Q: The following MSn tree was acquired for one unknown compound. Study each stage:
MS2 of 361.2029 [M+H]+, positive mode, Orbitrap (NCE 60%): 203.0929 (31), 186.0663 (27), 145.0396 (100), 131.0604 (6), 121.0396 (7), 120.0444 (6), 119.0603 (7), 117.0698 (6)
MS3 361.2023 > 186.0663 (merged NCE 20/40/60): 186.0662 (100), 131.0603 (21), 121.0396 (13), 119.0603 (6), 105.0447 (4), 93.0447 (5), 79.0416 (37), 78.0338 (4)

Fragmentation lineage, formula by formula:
C22H25N4O+ -(C12H17N)-> C10H8N3O+
FORMULA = C22H24N4O
SMILES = Cc1c(C(=O)NC(C)c2ccc3c(c2)CCCC3)cnn1-c1ccncc1
